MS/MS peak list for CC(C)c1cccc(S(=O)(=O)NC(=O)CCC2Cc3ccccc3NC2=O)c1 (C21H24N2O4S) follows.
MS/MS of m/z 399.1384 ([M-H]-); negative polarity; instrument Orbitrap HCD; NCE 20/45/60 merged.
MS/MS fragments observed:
79.981 7 H2NO2S-
134.097 33 C9H12N-
144.045 4 C9H6NO-
198.059 100 C9H12NO2S-
200.072 3 C12H10NO2-
399.138 42 C21H23N2O4S-
